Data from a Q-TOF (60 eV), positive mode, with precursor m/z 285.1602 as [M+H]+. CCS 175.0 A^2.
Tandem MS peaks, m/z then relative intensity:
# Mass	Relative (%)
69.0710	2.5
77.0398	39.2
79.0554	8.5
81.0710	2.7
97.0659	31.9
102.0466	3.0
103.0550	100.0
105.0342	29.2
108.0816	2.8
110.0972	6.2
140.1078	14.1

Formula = C17H20N2O2
Fragments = 140.1078 C8H14NO+; 97.0659 C6H9O+; 77.0398 C6H5+
Smiles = c1ccc(-c2cnc(CN3CCC4(CCOC4)C3)o2)cc1
